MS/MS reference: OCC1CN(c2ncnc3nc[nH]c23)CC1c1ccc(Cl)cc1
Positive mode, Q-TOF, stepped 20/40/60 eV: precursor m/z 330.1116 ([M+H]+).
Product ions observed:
330.112 100 C16H17ClN5O+
312.102 2 C16H15ClN5+
174.078 2 C8H8N5+
160.064 4
148.062 43 C6H6N5+
142.078 3 C11H10+
141.071 2 C11H9+
136.062 3 C5H6N5+
130.078 3 C10H10+
129.070 2 C10H9+
125.016 5 C7H6Cl+
121.051 5 C5H5N4+
119.036 10 C5H3N4+
115.055 3 C9H7+
94.041 2
Ion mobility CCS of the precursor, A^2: 181.3
